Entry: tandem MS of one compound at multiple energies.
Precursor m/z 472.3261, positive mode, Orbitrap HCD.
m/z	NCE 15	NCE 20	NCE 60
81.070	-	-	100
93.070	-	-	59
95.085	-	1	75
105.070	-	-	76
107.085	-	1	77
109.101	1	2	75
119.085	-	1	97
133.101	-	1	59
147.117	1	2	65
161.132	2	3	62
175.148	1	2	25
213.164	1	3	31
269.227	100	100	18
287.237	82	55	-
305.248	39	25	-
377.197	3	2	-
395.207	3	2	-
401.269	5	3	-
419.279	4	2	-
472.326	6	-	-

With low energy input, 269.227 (C20H29+) is the prominent product ion; with high energy input, 81.070 (C6H9+) is.
Adduct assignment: [M+NH4]+
Which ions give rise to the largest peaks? 305.248 C20H33O2+; 287.237 C20H31O+; 269.227 C20H29+; 213.164 C16H21+; 175.148 C13H19+; 161.132 C12H17+; 147.117 C11H15+; 133.101 C10H13+
Provide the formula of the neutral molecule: C25H42O7
So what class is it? Prenol lipids / Diterpenoids
SMILES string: C=C1C(OC2OCC(O)C(O)C2O)CC2C(C)(C)C(O)CCC2(C)C1CCC(C)=CCO
